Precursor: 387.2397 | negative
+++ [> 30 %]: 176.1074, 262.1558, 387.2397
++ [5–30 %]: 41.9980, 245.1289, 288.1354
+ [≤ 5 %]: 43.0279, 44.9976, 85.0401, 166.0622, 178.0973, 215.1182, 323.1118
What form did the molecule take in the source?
[M-H]-
Candidate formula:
C21H32N4O3
Precursor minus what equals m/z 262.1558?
C7H11NO
Functional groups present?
amide; urea; benzene ring
SMILES:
CC(C)(C)C(=O)Nc1ccc(C(=O)NCCNC(=O)NC2CCCCC2)cc1
Give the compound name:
N-(2-(3-cyclohexylureido)ethyl)-4-pivalamidobenzamide
MS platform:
Orbitrap ID-X
Collision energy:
stepped or merged NCE 20/45/60
